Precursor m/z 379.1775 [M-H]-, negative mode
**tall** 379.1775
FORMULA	C21H24N4O3
RDBE	12
INSTRUMENT	Orbitrap ID-X
COLLISION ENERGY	NCE 20%
